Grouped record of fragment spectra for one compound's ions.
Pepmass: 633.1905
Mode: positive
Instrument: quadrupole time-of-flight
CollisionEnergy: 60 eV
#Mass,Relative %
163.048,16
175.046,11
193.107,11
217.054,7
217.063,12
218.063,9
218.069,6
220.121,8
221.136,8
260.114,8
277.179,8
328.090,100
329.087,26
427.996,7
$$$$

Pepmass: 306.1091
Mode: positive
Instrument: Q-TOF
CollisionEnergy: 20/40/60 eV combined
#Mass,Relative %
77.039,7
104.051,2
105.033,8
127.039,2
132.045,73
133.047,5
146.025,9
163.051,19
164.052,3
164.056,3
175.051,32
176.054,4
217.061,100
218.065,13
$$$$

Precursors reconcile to 305.1006 from 633.1905 as [2M+Na]+, 305.1018 from 306.1091 as [M+H]+.
1. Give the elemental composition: C14H15N3O5
2. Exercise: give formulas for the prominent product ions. from the [2M+Na]+ precursor, 328.090 C14H15N3NaO5+
3. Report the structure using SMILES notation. CC(OC(=O)CCn1c(=O)[nH]c(=O)c2ccccc21)C(N)=O
